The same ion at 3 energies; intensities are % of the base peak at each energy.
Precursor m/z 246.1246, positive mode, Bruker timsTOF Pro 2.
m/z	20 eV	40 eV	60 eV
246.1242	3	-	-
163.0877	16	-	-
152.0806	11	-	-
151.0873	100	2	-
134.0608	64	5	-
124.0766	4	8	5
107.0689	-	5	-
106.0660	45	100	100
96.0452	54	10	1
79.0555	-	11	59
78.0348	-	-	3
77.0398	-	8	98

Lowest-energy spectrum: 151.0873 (C8H11N2O+) on top. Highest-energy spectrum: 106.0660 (C7H8N+) on top.
Q: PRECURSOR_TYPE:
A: [M+H]+
Q: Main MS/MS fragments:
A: 163.0877 C9H11N2O+; 151.0873 C8H11N2O+; 134.0608 C8H8NO+; 106.0660 C7H8N+; 96.0452 C5H6NO+; 77.0398 C6H5+
Q: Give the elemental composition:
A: C13H15N3O2
Q: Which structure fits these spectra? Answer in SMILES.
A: CCc1ccnc(C(=O)NCc2cnoc2C)c1
